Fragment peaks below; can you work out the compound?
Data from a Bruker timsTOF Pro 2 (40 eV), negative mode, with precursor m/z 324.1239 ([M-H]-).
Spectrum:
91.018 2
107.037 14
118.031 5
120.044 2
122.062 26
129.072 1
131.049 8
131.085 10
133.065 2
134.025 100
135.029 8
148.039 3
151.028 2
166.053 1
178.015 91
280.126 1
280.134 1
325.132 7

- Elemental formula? C19H19NO4
- Which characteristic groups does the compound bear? carboxylic acid; amide; methoxy; benzene ring
- Resolved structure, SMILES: COc1cc(NC(=O)C2(c3cccc(C)c3)CC2)ccc1C(=O)O
